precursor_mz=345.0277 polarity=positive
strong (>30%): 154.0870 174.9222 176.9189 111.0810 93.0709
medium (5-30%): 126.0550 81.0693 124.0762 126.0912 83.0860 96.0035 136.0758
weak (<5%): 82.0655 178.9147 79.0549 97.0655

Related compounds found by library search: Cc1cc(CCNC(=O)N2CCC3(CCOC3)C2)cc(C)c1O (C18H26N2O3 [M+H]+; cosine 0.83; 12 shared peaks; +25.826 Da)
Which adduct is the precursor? [M+H]+
What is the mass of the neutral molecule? 344.0194
Deduce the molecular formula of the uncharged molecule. C13H17BrN2O2S
Which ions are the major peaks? 174.9222 C5H4BrS+, 154.0870 C8H12NO2+, 126.0912 C7H12NO+, 126.0550 C6H8NO2+, 124.0762 C7H10NO+, 111.0810 C7H11O+, 93.0709 C7H9+, 81.0693 C6H9+
What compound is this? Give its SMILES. O=C(NCc1ccc(Br)s1)N1CCC2(CCOC2)C1
Which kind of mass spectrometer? Bruker timsTOF Pro 2
Which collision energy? 40 eV
CCS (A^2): 173.6
